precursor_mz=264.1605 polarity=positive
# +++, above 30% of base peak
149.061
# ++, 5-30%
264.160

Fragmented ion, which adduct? [M+H]+. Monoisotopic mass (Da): 263.1521. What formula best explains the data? C15H21NO3. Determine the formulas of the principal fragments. 149.061 C9H9O2+. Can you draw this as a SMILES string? OC1CCC(NCc2cccc3c2OCCO3)CC1. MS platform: Bruker timsTOF Pro 2. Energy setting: 20 eV.
